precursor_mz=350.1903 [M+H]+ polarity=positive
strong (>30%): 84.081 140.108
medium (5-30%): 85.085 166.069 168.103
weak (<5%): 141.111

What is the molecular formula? C18H27N3O2S. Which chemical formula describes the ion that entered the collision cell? C18H28N3O2S+. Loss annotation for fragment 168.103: C9H14N2S. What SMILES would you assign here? CCC(=O)N1CCCCC1C(=O)NC(C)c1nc2c(s1)CCCC2. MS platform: Bruker timsTOF Pro 2. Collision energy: 40 eV. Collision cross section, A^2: 181.8.
